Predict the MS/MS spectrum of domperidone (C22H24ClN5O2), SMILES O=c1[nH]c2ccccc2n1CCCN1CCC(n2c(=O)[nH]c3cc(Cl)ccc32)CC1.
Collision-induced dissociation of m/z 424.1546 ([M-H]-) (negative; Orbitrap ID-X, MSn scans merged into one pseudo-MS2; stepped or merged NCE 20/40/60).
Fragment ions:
high, > 30 %: 167.001. mid, 5–30 %: 131.025 133.040 165.993 424.153. low, ≤ 5 %: 130.017.
